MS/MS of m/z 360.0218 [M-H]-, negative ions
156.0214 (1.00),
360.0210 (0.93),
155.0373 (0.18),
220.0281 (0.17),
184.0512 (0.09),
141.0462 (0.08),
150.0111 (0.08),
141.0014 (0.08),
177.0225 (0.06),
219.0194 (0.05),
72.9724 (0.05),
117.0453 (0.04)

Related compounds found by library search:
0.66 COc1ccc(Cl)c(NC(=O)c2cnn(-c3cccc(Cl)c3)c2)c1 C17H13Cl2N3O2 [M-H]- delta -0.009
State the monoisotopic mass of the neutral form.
361.0288
Formulas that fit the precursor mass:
C16H12ClN3O3S (+0.8 ppm), C17H5ClFN7 (+3.3 ppm), C10HF6N9 (+8.8 ppm); 142 CHNOPSFCl formulas within 10 ppm
From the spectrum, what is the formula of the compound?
C16H12ClN3O3S
RDBE:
12
Suggested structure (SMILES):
c1ccc(-n2ncc(NS(=O)(=O)c3ccccc3)c(Cl)c2=O)cc1
Which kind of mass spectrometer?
Bruker timsTOF Pro 2
CE:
40 eV
Collision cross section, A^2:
181.3
